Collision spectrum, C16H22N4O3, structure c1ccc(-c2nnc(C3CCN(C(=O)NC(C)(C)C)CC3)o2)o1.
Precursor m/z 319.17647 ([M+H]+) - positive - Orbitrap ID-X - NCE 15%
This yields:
220.10817 / 0.50
246.08742 / 0.87
263.11401 / 1.00
319.17673 / 0.18
